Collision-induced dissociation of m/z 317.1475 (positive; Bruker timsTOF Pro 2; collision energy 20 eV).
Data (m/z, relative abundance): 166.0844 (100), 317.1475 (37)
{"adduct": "[M+H]+", "formula": "C15H19F3N2O2", "smiles": "COc1cccc(NC(=O)CN2CCCC(C(F)(F)F)C2)c1"}
